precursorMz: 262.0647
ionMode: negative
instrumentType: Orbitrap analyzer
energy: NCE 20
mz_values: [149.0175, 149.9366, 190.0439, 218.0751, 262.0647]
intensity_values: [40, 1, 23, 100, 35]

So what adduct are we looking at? [M-H]-. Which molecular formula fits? C12H13N3O2S. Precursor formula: C12H12N3O2S-. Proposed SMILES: Cc1cc2c(N3CCCC3C(=O)O)ncnc2s1.
